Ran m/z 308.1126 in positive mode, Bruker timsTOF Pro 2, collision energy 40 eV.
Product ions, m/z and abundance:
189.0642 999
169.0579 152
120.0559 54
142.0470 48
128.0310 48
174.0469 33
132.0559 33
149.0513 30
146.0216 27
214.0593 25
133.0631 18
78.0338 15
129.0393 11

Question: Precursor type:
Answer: [M+H]+
Question: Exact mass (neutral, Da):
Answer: 307.1045
Question: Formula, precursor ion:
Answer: C14H13F3N5+
Question: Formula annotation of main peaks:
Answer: 189.0642 C8H8F3N2+; 169.0579 C8H7F2N2+; 120.0559 C6H6N3+
Question: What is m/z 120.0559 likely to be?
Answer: C6H6N3+
Question: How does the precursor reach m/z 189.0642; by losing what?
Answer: C6H5N3
Question: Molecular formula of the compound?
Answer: C14H12F3N5
Question: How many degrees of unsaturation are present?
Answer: 10
Question: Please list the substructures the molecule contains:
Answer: aniline nitrogen; pyridine; trifluoromethyl
Question: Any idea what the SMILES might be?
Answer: CN(Cc1nnc2ccccn12)c1cccc(C(F)(F)F)n1
